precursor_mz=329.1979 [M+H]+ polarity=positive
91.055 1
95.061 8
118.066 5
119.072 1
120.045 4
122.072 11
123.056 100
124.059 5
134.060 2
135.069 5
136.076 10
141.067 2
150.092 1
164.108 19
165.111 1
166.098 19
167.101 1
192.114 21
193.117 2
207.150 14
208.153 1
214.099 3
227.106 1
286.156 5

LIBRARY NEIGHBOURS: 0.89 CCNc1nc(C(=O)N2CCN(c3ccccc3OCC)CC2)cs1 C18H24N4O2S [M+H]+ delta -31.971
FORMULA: C18H24N4O2
PRECURSOR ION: C18H25N4O2+
SMILES: CCOc1ccccc1N1CCN(C(=O)c2c[nH]c(CC)n2)CC1
NAME: 1-(2-ethoxyphenyl)-4-(2-ethyl-1H-imidazole-4-carbonyl)piperazine
INSTRUMENT: Bruker timsTOF Pro 2
COLLISION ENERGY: 40 eV
CCS: 183.9
